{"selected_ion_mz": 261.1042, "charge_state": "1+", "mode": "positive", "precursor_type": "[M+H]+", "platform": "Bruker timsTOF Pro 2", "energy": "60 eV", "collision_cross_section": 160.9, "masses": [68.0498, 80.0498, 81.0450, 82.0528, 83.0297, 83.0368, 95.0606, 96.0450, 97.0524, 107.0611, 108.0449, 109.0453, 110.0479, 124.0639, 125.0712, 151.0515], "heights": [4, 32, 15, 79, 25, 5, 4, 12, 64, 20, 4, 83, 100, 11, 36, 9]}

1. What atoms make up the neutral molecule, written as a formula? C14H13FN2O2
2. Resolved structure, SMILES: Cn1cc(NC(=O)Cc2ccccc2F)ccc1=O
